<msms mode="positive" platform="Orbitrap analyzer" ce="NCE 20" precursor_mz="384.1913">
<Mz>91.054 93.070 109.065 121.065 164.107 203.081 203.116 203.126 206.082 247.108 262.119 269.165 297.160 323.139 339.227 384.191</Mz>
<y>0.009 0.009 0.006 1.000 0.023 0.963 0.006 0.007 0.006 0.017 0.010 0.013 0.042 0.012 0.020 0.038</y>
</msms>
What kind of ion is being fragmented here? [M+H]+. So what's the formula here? C21H25N3O4. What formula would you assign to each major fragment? 297.160 C18H21N2O2+, 203.081 C11H11N2O2+, 121.065 C8H9O+. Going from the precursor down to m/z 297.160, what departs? C3H5NO2. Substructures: amide, lactam, alcohol, methoxy, aniline nitrogen, benzene ring. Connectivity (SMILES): COc1ccccc1CN(CCO)C(=O)c1ccc2c(c1)NC(=O)C(C)N2C.
